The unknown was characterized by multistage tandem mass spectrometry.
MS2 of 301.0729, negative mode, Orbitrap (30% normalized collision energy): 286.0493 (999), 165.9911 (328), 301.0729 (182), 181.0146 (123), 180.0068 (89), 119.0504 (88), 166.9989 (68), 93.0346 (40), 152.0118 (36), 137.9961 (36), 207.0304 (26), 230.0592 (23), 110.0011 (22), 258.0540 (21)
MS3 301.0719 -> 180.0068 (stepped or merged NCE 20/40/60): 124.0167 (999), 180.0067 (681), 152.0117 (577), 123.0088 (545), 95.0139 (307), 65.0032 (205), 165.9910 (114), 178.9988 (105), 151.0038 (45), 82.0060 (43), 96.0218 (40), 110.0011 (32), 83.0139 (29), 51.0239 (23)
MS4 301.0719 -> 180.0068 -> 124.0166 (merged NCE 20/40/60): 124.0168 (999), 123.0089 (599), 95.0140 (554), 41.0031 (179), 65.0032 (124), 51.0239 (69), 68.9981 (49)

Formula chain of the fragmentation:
C16H13O6- -(C8H9O)-> C8H4O5- -(C2O2)-> C6H4O3-
{"adduct": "[M-H]-", "formula": "C16H14O6", "np_class": "Shikimates and Phenylpropanoids / Flavonoids", "smiles": "COc1c(O)cc2c(c1O)C(=O)CC(c1ccc(O)cc1)O2", "name": "6-Methoxynaringenin"}
